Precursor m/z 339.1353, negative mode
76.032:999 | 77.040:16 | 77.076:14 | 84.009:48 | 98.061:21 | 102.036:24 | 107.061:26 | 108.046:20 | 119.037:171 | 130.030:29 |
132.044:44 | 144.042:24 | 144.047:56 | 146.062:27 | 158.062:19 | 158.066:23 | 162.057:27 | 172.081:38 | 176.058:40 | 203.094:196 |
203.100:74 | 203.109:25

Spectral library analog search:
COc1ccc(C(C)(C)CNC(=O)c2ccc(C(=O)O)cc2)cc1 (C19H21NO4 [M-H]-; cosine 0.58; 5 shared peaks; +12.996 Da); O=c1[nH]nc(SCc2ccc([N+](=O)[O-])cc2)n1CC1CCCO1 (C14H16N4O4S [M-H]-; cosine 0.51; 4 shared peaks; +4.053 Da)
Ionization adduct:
[M-H]-
What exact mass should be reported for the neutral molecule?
340.1423
Candidate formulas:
C19H20N2O4 (+0.8 ppm), C11H21F5N2O4 (+1.3 ppm), C20H21FN2S (+4.8 ppm), C17H25FN2S2 (-5.1 ppm), C14H26F2N2OS2 (-8.5 ppm); 64 CHNOPSFCl formulas within 10 ppm
Provide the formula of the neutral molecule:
C19H20N2O4
The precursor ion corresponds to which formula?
C19H19N2O4-
Annotate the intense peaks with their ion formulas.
144.047 C9H6NO-, 132.044 C8H6NO-, 76.032 C6H4-
What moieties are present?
carboxylic acid; amide; benzene ring; pyridine
Resolved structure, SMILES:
O=C(O)c1ccc(C(=O)N(Cc2ccncc2)CC2CCCO2)cc1
MS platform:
Bruker timsTOF Pro 2
Collision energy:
60 eV
Collision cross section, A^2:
193.7
